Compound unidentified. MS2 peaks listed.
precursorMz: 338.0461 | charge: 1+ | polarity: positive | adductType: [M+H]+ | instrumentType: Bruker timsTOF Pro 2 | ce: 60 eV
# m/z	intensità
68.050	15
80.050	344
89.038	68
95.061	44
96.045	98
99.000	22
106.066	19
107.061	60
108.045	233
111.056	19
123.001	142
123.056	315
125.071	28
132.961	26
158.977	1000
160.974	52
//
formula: C15H13Cl2N3O2
smiles: O=C(Cc1cccc(Cl)c1Cl)N1CCc2nc[nH]c(=O)c2C1
